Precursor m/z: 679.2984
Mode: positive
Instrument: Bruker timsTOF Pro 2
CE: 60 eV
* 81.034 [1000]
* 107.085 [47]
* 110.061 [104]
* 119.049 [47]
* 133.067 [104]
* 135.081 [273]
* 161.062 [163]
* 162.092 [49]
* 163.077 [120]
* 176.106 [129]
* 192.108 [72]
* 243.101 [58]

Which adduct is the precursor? [2M+H]+. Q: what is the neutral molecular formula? C20H21NO4. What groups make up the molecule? amide, benzene ring, furan. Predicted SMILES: Cc1cccc(OCC(=O)N(Cc2ccco2)Cc2ccco2)c1C.
